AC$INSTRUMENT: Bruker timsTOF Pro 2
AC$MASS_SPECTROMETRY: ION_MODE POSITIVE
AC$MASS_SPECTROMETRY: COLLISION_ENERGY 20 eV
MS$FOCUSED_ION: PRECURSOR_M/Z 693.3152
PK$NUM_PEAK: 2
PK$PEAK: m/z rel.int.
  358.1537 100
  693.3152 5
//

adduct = [2M+Na]+
neutral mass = 335.1634
formula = C20H21N3O2
fragments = 358.1537 C20H21N3NaO2+
